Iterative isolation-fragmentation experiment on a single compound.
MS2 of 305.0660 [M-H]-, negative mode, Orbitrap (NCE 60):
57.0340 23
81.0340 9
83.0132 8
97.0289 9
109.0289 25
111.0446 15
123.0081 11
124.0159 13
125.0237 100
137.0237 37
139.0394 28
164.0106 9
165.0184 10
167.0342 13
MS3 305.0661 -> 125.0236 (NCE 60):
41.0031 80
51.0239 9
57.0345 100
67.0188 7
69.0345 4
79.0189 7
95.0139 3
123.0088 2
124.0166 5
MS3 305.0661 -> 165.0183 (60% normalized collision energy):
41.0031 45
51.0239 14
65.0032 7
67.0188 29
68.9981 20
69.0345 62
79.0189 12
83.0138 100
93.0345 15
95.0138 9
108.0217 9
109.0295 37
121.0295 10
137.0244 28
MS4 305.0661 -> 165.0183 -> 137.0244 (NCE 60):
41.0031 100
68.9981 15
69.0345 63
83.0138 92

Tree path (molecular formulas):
C15H13O7- -(C9H8O4)-> C6H5O3-
C15H13O7- -(C7H8O3)-> C8H5O4- -(CO)-> C7H5O3-
Molecular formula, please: C15H14O7. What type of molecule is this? Flavans. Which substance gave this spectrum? (+)-Gallocatechin. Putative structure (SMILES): Oc1cc(O)c2c(c1)OC(c1cc(O)c(O)c(O)c1)C(O)C2.
